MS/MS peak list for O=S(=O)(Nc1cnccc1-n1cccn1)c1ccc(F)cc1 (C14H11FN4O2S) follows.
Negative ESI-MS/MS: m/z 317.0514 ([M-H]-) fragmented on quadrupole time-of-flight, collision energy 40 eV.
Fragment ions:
157.0519 999
158.9922 865
95.0304 736
317.0515 396
132.0568 340
159.0675 146
111.0250 76
226.0789 72
185.0527 62
131.0488 60
249.0145 42
225.0713 25
Collision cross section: 164.9
